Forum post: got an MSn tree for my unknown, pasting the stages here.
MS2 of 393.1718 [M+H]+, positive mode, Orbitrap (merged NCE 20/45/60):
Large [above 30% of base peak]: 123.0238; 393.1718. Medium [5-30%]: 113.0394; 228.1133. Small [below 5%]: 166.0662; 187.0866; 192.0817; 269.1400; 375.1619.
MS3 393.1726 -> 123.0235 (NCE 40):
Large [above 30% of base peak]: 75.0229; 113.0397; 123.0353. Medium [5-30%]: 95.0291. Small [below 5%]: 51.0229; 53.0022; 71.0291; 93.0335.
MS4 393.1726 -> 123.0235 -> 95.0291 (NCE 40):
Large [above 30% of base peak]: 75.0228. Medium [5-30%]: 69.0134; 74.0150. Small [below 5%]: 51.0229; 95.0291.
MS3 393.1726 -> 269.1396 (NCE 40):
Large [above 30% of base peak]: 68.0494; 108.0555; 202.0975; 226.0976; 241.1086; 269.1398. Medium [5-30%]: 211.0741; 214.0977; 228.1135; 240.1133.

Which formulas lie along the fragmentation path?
C22H22FN4O2+ -(C15H18N4O)-> C7H4FO+ -(CO)-> C6H4F+
C22H22FN4O2+ -(C7H5FO)-> C15H17N4O+
{"formula": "C22H21FN4O2", "smiles": "COc1ccc(-c2ccc(N3CCN(C(=O)c4cccc(F)c4)CC3)nn2)cc1"}
